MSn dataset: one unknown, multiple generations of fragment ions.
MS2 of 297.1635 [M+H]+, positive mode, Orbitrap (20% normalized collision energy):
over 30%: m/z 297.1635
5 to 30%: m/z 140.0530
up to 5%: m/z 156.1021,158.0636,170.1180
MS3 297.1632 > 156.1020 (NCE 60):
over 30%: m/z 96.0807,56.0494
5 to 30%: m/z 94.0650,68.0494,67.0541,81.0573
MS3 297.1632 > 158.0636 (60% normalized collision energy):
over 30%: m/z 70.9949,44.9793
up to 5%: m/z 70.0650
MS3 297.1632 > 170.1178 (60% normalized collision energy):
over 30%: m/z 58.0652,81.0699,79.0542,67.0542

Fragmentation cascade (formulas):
C15H25N2O2S+ -(C7H11NS)-> C8H14NO2+
C15H25N2O2S+ -(C6H9NS)-> C9H16NO2+
- Determine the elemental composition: C15H24N2O2S
- Which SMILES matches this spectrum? CC(C)c1nc(CN2CCCC(CCC(=O)O)C2)cs1
- What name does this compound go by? 3-(1-{[2-(propan-2-yl)-1,3-thiazol-4-yl]methyl}piperidin-3-yl)propanoic acid
